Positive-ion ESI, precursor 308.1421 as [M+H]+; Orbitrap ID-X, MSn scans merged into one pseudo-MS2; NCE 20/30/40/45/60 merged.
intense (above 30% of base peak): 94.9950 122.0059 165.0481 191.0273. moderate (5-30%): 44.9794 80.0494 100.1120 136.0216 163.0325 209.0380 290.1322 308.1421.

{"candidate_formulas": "C10H22ClN7S (+0.8 ppm), C12H19F2N3O4 (+1.5 ppm), C15H21N3O2S (-2.0 ppm), C9H20F3N3O5 (-2.2 ppm), C13H15F2N7 (-2.9 ppm); 15 CHNOPSFCl formulas within 5 ppm", "formula": "C15H21N3O2S", "smiles": "c1sc(C)nc1-c1c[nH]c(C(=O)NC(C)(C)C(C)(C)O)c1"}
